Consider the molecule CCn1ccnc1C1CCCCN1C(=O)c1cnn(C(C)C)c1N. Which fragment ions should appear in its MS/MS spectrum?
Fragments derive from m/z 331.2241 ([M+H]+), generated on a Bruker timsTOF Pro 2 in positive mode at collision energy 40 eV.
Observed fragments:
110.036 [100%] C4H4N3O+
152.082 [77%] C7H10N3O+
97.077 [73%] C5H9N2+
163.124 [18%] C10H15N2+
180.150 [16%] C10H18N3+
206.130 [15%] C11H16N3O+
84.082 [8%] C5H10N+
69.046 [3%] C3H5N2+
111.092 [3%] C6H11N2+
135.093 [2%] C8H11N2+
